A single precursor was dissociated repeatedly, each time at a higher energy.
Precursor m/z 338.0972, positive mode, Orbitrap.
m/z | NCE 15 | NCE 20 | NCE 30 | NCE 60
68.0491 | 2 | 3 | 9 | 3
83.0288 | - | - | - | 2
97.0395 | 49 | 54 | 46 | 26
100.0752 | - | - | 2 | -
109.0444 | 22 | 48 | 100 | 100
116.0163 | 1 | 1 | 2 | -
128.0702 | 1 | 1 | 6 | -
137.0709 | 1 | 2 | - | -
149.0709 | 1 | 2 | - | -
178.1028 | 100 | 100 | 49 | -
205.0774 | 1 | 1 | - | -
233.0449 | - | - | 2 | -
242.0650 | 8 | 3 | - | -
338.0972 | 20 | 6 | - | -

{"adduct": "[M+H]+", "fragments": "109.0444 C7H6F+; 97.0395 C4H5N2O+", "formula": "C15H16FN3O3S", "smiles": "O=S(=O)(Cc1cccc(F)c1)N1CCC(Oc2cccnn2)C1"}
